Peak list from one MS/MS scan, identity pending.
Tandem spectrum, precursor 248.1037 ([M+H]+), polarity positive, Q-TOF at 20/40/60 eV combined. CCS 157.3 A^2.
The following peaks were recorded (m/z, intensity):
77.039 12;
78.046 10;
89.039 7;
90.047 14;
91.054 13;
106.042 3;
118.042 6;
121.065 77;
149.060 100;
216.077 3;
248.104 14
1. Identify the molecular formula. C12H13N3O3
2. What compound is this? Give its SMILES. COC(=O)c1ccc(CNc2nnc(C)o2)cc1
